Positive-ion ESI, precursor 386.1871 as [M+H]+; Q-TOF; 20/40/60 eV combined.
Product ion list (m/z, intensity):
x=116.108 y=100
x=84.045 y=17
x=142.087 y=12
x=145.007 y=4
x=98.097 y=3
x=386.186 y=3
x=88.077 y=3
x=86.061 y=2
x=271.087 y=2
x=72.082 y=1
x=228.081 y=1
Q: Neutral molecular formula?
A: C16H27N5O4S
Q: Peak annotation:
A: 145.007 C4H5N2O2S+, 142.087 C7H12NO2+, 116.108 C6H14NO+, 98.097 C6H12N+, 84.045 C4H6NO+
Q: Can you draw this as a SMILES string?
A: CC1COCCCN1C(=O)NC1CCN(S(=O)(=O)c2cnn(C)c2)CC1
Q: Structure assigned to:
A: 3-methyl-N-{1-[(1-methyl-1H-pyrazol-4-yl)sulfonyl]piperidin-4-yl}-1,4-oxazepane-4-carboxamide
